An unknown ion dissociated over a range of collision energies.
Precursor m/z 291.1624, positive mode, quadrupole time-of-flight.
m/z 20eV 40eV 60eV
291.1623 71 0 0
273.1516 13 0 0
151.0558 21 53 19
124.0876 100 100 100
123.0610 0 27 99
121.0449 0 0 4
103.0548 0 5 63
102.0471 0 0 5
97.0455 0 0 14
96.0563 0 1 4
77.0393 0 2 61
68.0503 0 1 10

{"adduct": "[M+H]+", "fragments": "273.1516 C15H18FN4+, 151.0558 C9H8FO+, 123.0610 C8H8F+", "formula": "C15H19FN4O", "smiles": "Cc1cc(C(=O)NCCc2nnc(C)n2C)cc(C)c1F"}
